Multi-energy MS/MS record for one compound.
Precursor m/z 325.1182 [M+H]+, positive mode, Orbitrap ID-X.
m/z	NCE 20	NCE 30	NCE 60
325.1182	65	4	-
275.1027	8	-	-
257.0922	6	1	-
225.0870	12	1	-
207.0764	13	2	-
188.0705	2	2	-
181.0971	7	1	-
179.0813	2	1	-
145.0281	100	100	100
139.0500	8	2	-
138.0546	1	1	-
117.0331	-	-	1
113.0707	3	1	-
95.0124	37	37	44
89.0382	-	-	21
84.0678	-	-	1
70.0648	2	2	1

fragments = 207.0764 C10H11N2O3+, 145.0281 C9H5O2+, 95.0124 C5H3O2+, 89.0382 C7H5+
formula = C18H16N2O4
smiles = C1CN(C(=O)c2ccco2)CCN1C(=O)c1cc2ccccc2o1
